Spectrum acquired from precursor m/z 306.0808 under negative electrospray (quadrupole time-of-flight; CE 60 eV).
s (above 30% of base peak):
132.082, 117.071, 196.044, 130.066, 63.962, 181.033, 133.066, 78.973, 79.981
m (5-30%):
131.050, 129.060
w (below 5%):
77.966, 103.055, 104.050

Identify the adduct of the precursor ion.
[M-H]-
Neutral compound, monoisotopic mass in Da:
307.0878
Loss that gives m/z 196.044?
C6H6O2
Molecular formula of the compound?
C15H17NO4S
State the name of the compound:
(2S)-2-(2,3-dihydro-1H-indene-5-sulfonamido)hex-5-ynoic acid
Enter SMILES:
C#CCCC(NS(=O)(=O)c1ccc2c(c1)CCC2)C(=O)O
